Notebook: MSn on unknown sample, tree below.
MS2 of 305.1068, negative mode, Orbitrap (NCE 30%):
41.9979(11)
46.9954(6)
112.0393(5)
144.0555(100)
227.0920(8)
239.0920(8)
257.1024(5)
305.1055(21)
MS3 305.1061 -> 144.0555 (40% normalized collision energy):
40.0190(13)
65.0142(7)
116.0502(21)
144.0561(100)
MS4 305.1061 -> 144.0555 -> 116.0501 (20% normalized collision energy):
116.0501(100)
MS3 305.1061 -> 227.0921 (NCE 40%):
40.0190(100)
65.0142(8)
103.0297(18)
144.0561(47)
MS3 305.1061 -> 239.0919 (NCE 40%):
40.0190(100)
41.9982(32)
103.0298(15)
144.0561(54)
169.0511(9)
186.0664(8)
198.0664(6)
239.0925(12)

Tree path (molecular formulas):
C14H17N4O2S- -(C2H6OS)-> C12H11N4O-
What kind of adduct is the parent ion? [M-H]-. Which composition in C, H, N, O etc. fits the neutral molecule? C14H18N4O2S. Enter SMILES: C(O)C(CCSC)NC(=O)c1cc(-c2ccccn2)n[nH]1.
